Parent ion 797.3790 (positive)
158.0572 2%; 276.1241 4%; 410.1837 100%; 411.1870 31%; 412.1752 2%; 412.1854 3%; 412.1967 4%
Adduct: [2M+Na]+
Formula: C24H25N3O2
Name: 4-({[(4-carbamoylphenyl)methyl](3,5-dimethylphenyl)amino}methyl)benzamide
Smiles: Cc1cc(C)cc(N(Cc2ccc(C(N)=O)cc2)Cc2ccc(C(N)=O)cc2)c1
Instrument: Bruker timsTOF Pro 2
Collision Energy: 60 eV
Ccs: 284.7
